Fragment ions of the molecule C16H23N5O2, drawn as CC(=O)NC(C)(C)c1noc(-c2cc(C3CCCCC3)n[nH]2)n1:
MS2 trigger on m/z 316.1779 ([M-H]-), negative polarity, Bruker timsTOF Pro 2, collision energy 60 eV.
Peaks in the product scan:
large [over 30%] | 174.103 149.109 [C9H13N2-]
medium [5 to 30%] | 217.112 147.093 [C9H11N2-] 93.046 [C5H5N2-]
small [up to 5%] | 190.096 131.049 119.060 [C7H7N2-] 105.033 81.047 [C4H5N2-] 65.015 [C3HN2-]
